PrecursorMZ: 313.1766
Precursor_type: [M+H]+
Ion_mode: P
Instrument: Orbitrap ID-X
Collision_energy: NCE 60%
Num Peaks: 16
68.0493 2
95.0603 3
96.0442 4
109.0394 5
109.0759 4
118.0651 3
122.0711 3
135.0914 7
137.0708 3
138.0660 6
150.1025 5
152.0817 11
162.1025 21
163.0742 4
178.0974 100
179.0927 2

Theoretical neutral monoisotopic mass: 312.1699
Main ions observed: 178.0974 C9H12N3O+, 163.0742 C8H9N3O+, 162.1025 C9H12N3+, 152.0817 C7H10N3O+, 150.1025 C8H12N3+, 138.0660 C6H8N3O+, 137.0708 C7H9N2O+, 109.0394 C5H5N2O+
Loss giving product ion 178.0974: C7H9N3
Formula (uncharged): C16H20N6O
Substructures: methoxy; piperazine; pyrimidine
Suggested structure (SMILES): COc1ccnc(N2CCN(c3cc(C4CC4)ncn3)CC2)n1
